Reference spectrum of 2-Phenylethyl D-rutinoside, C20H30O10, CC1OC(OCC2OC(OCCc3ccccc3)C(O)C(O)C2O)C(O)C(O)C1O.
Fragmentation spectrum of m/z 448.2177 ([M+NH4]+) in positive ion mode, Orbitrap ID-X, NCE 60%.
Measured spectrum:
85.0281:100[C4H5O2+] 71.0489:95[C4H7O+] 57.0333:20[C3H5O+] 83.0489:9[C5H7O+] 45.0334:6[C2H5O+] 97.0281:5[C5H5O2+] 75.0438:5[C3H7O2+] 73.0281:4[C3H5O2+] 69.0332:4[C4H5O+] 129.0542:3[C6H9O3+] 111.0438:3[C6H7O2+] 61.0281:3[C2H5O2+]
